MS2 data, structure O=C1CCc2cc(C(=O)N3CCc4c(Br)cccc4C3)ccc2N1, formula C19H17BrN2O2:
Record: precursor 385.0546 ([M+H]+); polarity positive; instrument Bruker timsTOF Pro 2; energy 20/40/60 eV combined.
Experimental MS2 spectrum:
strong (>30%): 174.056 [C10H8NO2+] 385.055 [C19H18BrN2O2+]
medium (5-30%): 116.062 [C9H8+] 117.059 [C8H7N+] 118.065 [C8H8N+] 146.060 [C9H8NO+] 159.068 [C10H9NO+]
weak (<5%): 91.055 [C7H7+] 104.050 [C7H6N+] 237.987 [C10H9BrNO+]
